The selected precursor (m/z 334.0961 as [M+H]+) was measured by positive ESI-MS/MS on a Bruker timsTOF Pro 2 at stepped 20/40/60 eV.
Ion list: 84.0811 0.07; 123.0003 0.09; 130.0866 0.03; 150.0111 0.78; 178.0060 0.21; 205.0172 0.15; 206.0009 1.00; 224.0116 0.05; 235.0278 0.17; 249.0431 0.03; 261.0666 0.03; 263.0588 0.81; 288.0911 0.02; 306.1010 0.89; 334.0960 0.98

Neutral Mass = 333.0880
Precursor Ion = C16H17ClN3O3+
Formula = C16H16ClN3O3
Groups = amide; lactam; benzene ring; aryl chloride
Smiles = CC1C(=O)NCCCN1C(=O)c1coc(-c2ccccc2Cl)n1
